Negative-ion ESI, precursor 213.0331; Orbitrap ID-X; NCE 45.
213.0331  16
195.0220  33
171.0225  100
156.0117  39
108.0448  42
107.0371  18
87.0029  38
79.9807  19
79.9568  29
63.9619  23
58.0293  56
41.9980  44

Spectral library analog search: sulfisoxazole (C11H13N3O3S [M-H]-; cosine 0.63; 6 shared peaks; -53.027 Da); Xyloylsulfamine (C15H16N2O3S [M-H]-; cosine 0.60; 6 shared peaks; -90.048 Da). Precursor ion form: [M-H]-. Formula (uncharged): C8H10N2O3S. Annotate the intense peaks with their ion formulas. 195.0220 C8H7N2O2S-; 171.0225 C6H7N2O2S-; 156.0117 C6H6NO2S-; 79.9807 H2NO2S-; 79.9568 O3S-; 63.9619 O2S-; 58.0293 C2H4NO-; 41.9980 CNO-. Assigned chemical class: Benzenesulfonamides. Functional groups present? amide; aniline nitrogen; sulfonamide; benzene ring. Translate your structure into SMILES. CC(=O)NS(=O)(=O)c1ccc(N)cc1. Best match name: sulfacetamide.
